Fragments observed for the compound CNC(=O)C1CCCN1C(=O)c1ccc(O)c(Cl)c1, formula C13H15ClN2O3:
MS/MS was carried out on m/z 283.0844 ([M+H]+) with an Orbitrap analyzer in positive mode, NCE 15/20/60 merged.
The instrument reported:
70.0649 -- 36.2 C4H8N+ / 98.9993 -- 15.5 C5H4Cl+ / 145.0048 -- 4.5 / 154.9892 -- 100.0 C7H4ClO2+
224.0476 -- 68.7 C11H11ClNO2+ / 252.0426 -- 51.1 C12H11ClNO3+
